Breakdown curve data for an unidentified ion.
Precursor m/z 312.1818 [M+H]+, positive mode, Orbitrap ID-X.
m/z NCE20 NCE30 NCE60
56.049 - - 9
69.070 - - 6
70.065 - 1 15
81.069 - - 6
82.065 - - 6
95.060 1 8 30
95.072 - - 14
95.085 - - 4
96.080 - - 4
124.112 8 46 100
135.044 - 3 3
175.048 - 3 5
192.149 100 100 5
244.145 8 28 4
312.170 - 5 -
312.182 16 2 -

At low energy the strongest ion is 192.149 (C11H18N3+), but at high energy 124.112 (C8H14N+) outgrows it.
Peak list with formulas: 244.145 C14H18N3O+; 192.149 C11H18N3+; 124.112 C8H14N+; 95.072 C6H9N+; 95.060 C5H7N2+; 70.065 C4H8N+
Provide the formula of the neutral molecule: C17H21N5O
Deduced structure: n1(CCN2CCC(COc3cc(C#N)ccn3)CC2)cccn1
